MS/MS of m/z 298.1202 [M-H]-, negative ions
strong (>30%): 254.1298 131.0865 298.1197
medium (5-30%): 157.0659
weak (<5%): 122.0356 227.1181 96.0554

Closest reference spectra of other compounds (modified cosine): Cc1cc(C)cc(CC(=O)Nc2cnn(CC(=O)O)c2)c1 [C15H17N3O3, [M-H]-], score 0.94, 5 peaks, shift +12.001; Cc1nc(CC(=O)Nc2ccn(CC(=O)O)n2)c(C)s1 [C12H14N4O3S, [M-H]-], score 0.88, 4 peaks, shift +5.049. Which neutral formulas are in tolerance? C16H17N3O3 (+1.6 ppm), C11H17F4N3O2 (+6.0 ppm), C8H22ClN7OS (-6.8 ppm); 32 CHNOPSFCl formulas within 10 ppm. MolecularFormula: C16H17N3O3. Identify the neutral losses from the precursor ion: CO2 (carbon dioxide) to 254.1298. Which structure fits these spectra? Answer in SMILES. C(=O)(Cc1ccc2c(c1)CCC2)Nc1cnn(CC(=O)O)c1. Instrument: Bruker timsTOF Pro 2. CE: 20 eV. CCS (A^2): 169.5.
